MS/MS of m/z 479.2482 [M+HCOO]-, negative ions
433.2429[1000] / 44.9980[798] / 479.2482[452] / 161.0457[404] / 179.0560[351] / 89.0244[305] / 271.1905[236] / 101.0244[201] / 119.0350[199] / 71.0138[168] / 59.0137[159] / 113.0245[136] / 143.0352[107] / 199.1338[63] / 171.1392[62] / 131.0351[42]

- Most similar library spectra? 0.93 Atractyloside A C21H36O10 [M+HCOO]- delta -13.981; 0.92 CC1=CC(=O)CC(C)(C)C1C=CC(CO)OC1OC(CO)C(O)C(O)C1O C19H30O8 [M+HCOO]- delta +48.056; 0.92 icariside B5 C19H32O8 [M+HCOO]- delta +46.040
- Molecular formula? C21H38O9
- Fragment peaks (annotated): 433.2429 C21H37O9-, 179.0560 C6H11O6-, 161.0457 C6H9O5-, 89.0244 C3H5O3-, 44.9980 CHO2-
- Losses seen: CH2O2 (formic acid from the adduct) to 433.2429
- Class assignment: Prenol lipids
- Can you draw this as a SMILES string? CC(C)CCC1(O)C(=O)C(C)(C)C(OC2OC(CO)C(O)C(O)C2O)C(C)(C)C1O
- Which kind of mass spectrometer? Orbitrap ID-X
- Which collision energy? NCE 20
